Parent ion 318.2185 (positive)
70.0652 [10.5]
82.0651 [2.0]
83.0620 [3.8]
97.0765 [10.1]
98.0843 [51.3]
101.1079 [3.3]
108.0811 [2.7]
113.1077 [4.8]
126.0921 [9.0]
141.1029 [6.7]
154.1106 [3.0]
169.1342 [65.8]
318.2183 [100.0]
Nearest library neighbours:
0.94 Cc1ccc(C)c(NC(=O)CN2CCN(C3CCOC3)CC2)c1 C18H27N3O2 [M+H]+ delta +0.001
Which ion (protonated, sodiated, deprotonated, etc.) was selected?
[M+H]+
Which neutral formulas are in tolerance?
C16H32NO3P (-2.4 ppm), C18H27N3O2 (+2.8 ppm), C13H25F2N7 (-8.6 ppm), C15H28F5N (-9.4 ppm), C23H27N (-9.9 ppm); 13 CHNOPSFCl formulas within 10 ppm
Molecular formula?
C18H27N3O2
Lost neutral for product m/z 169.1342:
C9H11NO
Name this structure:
N-(3-ethylphenyl)-2-[4-(oxolan-3-yl)piperazin-1-yl]acetamide
Output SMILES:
CCc1cccc(NC(=O)CN2CCN(C3CCOC3)CC2)c1
Which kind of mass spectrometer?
Bruker timsTOF Pro 2
Collision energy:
20/40/60 eV combined
CCS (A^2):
182.0
